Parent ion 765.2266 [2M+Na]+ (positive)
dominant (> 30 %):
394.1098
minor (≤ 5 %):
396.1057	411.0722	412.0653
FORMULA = C20H21NO4S
INSTRUMENT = Bruker timsTOF Pro 2
COLLISION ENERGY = 40 eV
CCS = 265.2
